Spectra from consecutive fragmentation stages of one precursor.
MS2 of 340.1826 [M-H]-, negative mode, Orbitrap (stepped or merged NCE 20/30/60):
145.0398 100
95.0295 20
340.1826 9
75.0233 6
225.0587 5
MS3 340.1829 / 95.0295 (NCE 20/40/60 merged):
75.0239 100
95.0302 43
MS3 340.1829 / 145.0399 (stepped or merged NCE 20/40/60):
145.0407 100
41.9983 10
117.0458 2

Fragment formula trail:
C20H23FN3O-, minus C14H19N3O gives C6H4F-
C20H23FN3O-, minus C12H18FN gives C8H5N2O-
Q: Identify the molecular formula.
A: C20H24FN3O
Q: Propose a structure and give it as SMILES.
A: CCN(CC)CCN1C(=O)c2ccccc2NC1c1cccc(F)c1
